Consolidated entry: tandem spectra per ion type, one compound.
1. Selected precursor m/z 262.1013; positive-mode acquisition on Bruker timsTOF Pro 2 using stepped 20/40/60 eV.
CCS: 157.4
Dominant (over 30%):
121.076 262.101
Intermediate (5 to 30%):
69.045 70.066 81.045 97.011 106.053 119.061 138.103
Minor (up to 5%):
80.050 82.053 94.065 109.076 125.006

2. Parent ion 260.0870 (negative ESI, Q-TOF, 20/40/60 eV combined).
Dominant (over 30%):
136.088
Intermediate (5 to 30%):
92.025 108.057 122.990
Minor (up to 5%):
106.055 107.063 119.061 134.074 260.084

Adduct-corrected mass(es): 261.0940 from 262.1013 as [M+H]+; 261.0943 from 260.0870 as [M-H]-.
- Predicted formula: C13H15N3OS
- Which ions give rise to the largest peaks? from the [M+H]+ precursor, 138.103 C7H12N3+; 121.076 C7H9N2+; 106.053 C6H6N2+; 97.011 C5H5S+; 69.045 C3H5N2+
- Proposed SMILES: O=C(Cc1cccs1)N1CCCC1c1ncc[nH]1
